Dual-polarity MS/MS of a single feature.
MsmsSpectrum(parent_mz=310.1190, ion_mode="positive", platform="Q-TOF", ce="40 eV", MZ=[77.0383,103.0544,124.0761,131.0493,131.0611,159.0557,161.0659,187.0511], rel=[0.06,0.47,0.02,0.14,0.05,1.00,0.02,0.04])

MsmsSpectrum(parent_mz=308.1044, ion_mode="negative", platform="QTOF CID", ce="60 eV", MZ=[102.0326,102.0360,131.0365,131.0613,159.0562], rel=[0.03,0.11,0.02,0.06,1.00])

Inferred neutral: 309.1117 from 310.1190 as [M+H]+, 309.1117 from 308.1044 as [M-H]-
- Chemical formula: C17H15N3O3
- What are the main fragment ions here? from the [M-H]- precursor, 159.0562 C9H7N2O-; 131.0613 C8H7N2-; 102.0360 C7H4N-
- Connectivity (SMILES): COc1ccc(NC(=O)Cc2n[nH]c(=O)c3ccccc23)cc1
- What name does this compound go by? N-(4-methoxyphenyl)-2-(4-oxo-3,4-dihydrophthalazin-1-yl)acetamide
